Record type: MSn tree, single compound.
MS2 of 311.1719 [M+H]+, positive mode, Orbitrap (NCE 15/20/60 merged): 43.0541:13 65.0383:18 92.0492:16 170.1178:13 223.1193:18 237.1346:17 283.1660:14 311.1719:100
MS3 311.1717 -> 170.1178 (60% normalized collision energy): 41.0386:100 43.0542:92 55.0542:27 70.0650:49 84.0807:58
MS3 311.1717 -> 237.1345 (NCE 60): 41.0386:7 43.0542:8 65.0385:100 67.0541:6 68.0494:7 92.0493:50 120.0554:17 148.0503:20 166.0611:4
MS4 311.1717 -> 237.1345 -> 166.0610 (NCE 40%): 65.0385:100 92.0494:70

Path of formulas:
C14H23N4O4+ -(C5H7N3O2)-> C9H16NO2+
C14H23N4O4+ -(C3H6O2)-> C11H17N4O2+ -(C4H9N)-> C7H8N3O2+
Neutral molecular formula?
C14H22N4O4
Resolved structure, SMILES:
CCCOCC(=O)N1CCCC1c1n[nH]nc1C(=O)OCC
